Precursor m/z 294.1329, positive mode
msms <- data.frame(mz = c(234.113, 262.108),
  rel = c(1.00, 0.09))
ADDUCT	[M+H]+
NEUTRAL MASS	293.1263
FORMULA	C15H19NO5
NEUTRAL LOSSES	CH4O (methanol) to 262.108, C2H4O2 (acetic acid) to 234.113
SMILES	COC(C(=O)N1CCOC(CC(=O)O)C1)c1ccccc1
NAME	2-{4-[(2R)-2-methoxy-2-phenylacetyl]morpholin-2-yl}acetic acid
INSTRUMENT	Bruker timsTOF Pro 2
COLLISION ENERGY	20 eV
CCS	161.7
